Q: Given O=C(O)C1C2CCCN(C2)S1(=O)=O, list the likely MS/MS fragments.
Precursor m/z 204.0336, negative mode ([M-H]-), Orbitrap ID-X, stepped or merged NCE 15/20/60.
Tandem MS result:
63.962;44 64.970;7 91.981;3 160.044;100 204.033;3
